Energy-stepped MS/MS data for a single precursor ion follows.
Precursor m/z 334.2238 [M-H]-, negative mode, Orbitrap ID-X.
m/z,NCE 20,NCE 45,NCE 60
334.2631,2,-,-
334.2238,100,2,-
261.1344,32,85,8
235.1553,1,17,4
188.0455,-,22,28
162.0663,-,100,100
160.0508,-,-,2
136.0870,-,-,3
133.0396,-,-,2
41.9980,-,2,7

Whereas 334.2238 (C17H28N5O2-) is the most intense fragment under gentle conditions, 162.0663 (C8H8N3O-) prevails under harsh ones.
FRAGMENTS: 261.1344 C13H17N4O2-, 235.1553 C12H19N4O-, 188.0455 C9H6N3O2-, 162.0663 C8H8N3O-
FORMULA: C17H29N5O2
NAME: N'-(5-{[(diethylamino)carbonyl]amino}-2,6-dimethyl-3-pyridinyl)-N,N-diethylurea
SMILES: CCN(CC)C(=O)Nc1cc(NC(=O)N(CC)CC)c(C)nc1C
